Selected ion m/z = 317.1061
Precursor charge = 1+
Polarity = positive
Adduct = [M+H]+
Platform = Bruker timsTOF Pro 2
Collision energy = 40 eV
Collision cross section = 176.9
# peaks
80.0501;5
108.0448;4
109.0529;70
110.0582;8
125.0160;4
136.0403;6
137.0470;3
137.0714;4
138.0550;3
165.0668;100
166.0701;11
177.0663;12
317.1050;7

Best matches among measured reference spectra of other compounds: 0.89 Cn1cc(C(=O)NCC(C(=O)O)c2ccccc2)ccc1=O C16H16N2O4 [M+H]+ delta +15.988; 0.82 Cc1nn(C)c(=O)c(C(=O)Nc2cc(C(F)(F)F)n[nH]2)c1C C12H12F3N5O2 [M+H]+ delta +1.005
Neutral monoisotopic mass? 316.0979
Formula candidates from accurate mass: C13H18FN2O4P (0.0 ppm), C17H17ClN2O2 (+3.1 ppm), C12H17ClF4N2O (+7.2 ppm), C7H21ClN8S2 (-9.8 ppm); 60 CHNOPSFCl formulas within 10 ppm
Which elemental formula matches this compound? C17H17ClN2O2
Interpreted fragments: 177.0663 C9H9N2O2+; 136.0403 C7H6NO2+; 80.0501 C5H6N+
Please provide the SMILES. Cn1ccc(C(=O)N2CC(Cc3ccccc3Cl)C2)cc1=O
Identity: 4-{3-[(2-chlorophenyl)methyl]azetidine-1-carbonyl}-1-methyl-1,2-dihydropyridin-2-one
